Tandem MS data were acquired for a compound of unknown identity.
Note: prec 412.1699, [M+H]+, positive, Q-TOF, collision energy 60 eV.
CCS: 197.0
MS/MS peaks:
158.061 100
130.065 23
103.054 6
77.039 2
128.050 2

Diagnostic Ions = 130.065 = indolylmethyl (quinolinium), 77.039 = phenyl
Formula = C22H25N3O3S
Rdbe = 12
Name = 1-methyl-3-[4-(4-methylbenzenesulfonyl)-1,4-diazepane-1-carbonyl]-1H-indole
Smiles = Cc1ccc(S(=O)(=O)N2CCCN(C(=O)c3cn(C)c4ccccc34)CC2)cc1
